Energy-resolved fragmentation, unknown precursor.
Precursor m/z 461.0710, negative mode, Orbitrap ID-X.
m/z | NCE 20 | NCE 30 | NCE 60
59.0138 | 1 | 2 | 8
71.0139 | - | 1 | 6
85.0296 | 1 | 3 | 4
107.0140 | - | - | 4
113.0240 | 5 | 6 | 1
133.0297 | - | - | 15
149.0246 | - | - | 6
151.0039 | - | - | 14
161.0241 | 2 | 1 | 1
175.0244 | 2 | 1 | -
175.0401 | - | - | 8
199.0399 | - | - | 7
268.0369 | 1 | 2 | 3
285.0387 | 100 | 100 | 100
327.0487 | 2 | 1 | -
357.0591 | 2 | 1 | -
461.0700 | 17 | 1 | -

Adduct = [M-H]-
Formula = C21H18O12
Np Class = Shikimates and Phenylpropanoids; Flavonoids; Flavones
Smiles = O=C(O)C1OC(Oc2cc(O)c3c(=O)cc(-c4ccc(O)c(O)c4)oc3c2)C(O)C(O)C1O
Name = Luteolin-7-glucuronide
